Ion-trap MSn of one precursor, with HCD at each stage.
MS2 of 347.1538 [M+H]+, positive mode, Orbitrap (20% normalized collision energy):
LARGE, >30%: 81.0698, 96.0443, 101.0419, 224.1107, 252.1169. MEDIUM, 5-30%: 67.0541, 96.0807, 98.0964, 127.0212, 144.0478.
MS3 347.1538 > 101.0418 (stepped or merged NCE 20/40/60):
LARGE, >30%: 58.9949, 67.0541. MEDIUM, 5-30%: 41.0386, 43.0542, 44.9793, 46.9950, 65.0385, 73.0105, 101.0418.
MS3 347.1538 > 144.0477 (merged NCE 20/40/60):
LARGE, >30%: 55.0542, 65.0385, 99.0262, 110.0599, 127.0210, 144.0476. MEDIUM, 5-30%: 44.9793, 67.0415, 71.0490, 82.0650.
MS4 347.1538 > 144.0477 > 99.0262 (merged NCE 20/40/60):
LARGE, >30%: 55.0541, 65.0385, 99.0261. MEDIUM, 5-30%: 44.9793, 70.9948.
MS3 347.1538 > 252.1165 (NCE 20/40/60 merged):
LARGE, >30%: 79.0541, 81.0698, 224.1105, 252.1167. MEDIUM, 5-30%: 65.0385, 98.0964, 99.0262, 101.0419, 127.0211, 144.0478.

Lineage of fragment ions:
C17H23N4O2S+ -(C5H5NO)-> C12H18N3OS+
1. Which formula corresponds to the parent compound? C17H22N4O2S
2. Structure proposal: O(c1ccccn1)C1CCC(NC(=O)c2snnc2CCC)CC1
